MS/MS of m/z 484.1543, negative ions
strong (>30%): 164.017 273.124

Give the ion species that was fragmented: [M+HCOO]-. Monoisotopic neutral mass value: 439.1566. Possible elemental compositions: C13H23F2N9O4S (-0.2 ppm), C22H27ClFNO5 (-0.2 ppm), C23H25N3O4S (-1.1 ppm), C14H32F2N3O4PS2 (+4.8 ppm); 103 CHNOPSFCl formulas within 5 ppm. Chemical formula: C23H25N3O4S. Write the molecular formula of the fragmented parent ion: C24H26N3O6S-. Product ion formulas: 273.124 C15H17N2O3-, 164.017 C8H6NOS-. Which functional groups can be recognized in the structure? amide, alcohol, benzene ring, pyrrolidine, thiazole. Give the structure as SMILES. c1cccc(CC(NC(=O)C(O)C(O)c2nc3ccccc3s2)C(=O)N2CCCC2)c1. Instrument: Orbitrap ID-X. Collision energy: NCE 20%.
